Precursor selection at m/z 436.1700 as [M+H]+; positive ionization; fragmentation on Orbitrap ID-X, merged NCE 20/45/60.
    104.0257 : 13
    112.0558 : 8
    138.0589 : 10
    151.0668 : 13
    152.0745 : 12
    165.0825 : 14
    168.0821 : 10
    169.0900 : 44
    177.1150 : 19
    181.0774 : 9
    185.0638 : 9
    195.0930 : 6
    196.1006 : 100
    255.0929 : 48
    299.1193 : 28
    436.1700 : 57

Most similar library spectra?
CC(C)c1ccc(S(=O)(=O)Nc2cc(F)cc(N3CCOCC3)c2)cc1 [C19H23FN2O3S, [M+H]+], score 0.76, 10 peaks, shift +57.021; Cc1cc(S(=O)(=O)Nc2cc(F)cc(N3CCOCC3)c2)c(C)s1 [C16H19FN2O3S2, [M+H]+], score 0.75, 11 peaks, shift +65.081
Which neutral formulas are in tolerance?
C21H26FN3O4S (-0.2 ppm), C19H28F3N3OS2 (+0.3 ppm), C12H28F2N7O4PS (-0.4 ppm), C13H30FN5O6S2 (+1.3 ppm), C12H26FN5O11 (+3.3 ppm); 92 CHNOPSFCl formulas within 5 ppm
What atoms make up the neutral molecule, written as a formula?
C21H26FN3O4S
Compound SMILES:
C(C)N(CC)C(=O)c1ccc(S(=O)(=O)Nc2cc(F)cc(N3CCOCC3)c2)cc1
